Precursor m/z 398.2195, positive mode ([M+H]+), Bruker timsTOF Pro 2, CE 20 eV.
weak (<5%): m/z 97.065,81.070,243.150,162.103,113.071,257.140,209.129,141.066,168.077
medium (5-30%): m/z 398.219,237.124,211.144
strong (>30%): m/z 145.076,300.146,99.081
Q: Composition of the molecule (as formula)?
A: C21H27N5O3
Q: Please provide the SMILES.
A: Cc1nn(C)c(OCC2CCCCO2)c1C(=O)NCc1ccc2cnn(C)c2c1
